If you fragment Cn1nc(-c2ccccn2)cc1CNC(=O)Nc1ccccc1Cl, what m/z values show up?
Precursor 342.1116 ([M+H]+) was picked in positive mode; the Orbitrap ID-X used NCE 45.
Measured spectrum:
Large: 172.087 / 215.093 / 160.087
Medium: 130.065 / 189.113
Small: 273.042 / 129.057 / 342.111
